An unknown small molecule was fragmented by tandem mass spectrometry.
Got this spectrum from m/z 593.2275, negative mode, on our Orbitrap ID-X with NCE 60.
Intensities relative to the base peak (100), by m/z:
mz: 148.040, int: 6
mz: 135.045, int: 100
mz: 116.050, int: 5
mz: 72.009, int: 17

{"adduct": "[M-H]-", "formula": "C35H34N2O7", "smiles": "Cc1cc(CNC(CO)C(=O)O)c(OCc2cccc(C#N)c2)cc1OCc1cccc(-c2ccc3c(c2)OCCO3)c1C"}
